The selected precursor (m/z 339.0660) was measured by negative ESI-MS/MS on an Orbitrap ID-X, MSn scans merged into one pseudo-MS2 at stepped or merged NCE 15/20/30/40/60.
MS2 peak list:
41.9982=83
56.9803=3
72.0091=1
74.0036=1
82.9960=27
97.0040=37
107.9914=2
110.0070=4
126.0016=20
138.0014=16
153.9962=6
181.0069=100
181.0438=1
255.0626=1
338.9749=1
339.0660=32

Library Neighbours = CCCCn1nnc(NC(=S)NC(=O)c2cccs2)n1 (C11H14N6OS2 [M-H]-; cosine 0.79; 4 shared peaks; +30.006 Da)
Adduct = [M-H]-
Formula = C15H12N6O2S
Fragments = 126.0016 C5H4NOS-, 82.9960 C4H3S-, 41.9982 CNO-
Diagnostic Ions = 41.9982 = cyanate
Groups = amide, benzene ring, thiophene
Smiles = Cn1nnc2ccc(-c3noc(CNC(=O)c4cccs4)n3)cc21
Name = N-{[3-(1-methyl-1H-1,2,3-benzotriazol-6-yl)-1,2,4-oxadiazol-5-yl]methyl}thiophene-2-carboxamide
